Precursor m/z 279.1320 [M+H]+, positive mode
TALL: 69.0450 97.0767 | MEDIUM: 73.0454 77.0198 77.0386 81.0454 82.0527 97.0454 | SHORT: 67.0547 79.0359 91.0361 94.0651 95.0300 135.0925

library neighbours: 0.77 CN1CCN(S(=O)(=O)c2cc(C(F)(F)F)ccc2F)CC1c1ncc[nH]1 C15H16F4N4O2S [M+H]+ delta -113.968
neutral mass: 278.1242
formula: C12H17F3N2O2
smiles: CCc1cnn(C(C)(CCCC(F)(F)F)C(=O)O)c1
instrument: Bruker timsTOF Pro 2
collision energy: 60 eV
ccs: 156.9
